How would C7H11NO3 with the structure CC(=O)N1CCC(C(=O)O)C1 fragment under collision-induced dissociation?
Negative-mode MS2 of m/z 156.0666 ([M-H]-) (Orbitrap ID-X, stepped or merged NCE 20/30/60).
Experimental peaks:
41.998 33
58.029 100
112.076 34
114.056 74
156.066 55
